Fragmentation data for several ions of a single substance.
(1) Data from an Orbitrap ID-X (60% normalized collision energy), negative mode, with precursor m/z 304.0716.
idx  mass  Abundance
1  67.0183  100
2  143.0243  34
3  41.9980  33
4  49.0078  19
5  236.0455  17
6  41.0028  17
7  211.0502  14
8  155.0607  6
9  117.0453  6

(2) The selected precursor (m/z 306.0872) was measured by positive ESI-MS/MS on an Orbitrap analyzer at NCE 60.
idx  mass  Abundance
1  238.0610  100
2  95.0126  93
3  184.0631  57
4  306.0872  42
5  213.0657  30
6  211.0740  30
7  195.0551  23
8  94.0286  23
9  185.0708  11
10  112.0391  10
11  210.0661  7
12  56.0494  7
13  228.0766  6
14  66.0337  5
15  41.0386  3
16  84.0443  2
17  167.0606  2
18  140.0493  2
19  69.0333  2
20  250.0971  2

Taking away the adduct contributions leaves 305.0789 from 304.0716 as [M-H]-; 305.0799 from 306.0872 as [M+H]+.
1. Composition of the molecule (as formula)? C17H11N3O3
2. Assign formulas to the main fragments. from the [M+H]+ precursor, 238.0610 C13H8N3O2+; 211.0740 C12H9N3O+; 195.0551 C12H7N2O+; 95.0126 C5H3O2+; 94.0286 C5H4NO+
3. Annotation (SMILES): O=C(Nc1cccc(-c2nc3ncccc3o2)c1)c1ccco1
